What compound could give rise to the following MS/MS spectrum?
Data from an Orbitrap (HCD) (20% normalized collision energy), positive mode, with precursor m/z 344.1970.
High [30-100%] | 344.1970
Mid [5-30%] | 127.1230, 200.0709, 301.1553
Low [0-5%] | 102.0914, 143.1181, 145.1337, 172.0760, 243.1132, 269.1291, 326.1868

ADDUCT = [M+H]+
FORMULA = C19H25N3O3
SMILES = Cn1c(=O)c(C)c(C(=O)N2CCN(CC(C)O)CC2)c2ccccc21
